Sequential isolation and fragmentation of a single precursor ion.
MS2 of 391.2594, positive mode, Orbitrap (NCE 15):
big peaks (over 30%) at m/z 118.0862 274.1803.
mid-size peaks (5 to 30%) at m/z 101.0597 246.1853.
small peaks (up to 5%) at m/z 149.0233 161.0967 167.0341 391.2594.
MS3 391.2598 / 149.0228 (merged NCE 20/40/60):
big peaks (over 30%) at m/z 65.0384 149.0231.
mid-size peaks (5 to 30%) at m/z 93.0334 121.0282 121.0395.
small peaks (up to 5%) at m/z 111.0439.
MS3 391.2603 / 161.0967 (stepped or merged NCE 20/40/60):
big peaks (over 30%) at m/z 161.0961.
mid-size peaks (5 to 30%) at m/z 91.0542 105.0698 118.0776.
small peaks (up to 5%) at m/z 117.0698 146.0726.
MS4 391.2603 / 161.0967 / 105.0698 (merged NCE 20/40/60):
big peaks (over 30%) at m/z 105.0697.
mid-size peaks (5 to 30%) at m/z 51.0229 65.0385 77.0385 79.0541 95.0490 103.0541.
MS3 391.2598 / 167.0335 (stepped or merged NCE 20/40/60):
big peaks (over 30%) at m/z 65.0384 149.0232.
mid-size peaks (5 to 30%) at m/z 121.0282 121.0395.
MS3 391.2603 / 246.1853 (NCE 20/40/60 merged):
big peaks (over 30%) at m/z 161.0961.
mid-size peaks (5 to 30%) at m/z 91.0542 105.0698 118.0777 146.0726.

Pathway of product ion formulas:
C22H35N2O4+, minus C11H22N2O3 gives C11H13O+, minus C3H4O gives C8H9+
C22H35N2O4+, minus C6H11NO3 gives C16H24NO+
Question: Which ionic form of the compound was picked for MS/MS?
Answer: [M+H]+
Question: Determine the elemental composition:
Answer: C22H34N2O4
Question: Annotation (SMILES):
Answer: COC(=O)CCCNC(=O)C(CC(C)C)NC(=O)c1ccc(C(C)(C)C)cc1
